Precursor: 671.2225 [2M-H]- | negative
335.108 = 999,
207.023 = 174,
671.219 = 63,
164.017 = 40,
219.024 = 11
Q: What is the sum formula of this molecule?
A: C16H20N2O4S
Q: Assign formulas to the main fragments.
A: 207.023 C9H7N2O2S-, 164.017 C8H6NOS-
Q: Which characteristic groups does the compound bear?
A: carboxylic acid; amide; lactam; thioether; benzene ring
Q: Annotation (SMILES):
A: N(CC(CC(C)C)C(=O)O)C(=O)c1ccc2c(c1)NC(=O)CS2
Q: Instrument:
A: Bruker timsTOF Pro 2
Q: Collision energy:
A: stepped 20/40/60 eV
Q: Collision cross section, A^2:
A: 243.8
